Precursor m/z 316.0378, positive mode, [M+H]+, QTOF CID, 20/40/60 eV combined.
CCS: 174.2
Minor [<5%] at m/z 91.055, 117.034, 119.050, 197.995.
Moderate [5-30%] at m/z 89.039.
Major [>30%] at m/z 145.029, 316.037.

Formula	C16H10ClNO4
Groups	carboxylic acid, amide, benzene ring, furan, aryl chloride
Smiles	O=C(O)c1ccc(NC(=O)c2coc3ccccc23)cc1Cl
Name	4-(1-benzofuran-3-amido)-2-chlorobenzoic acid
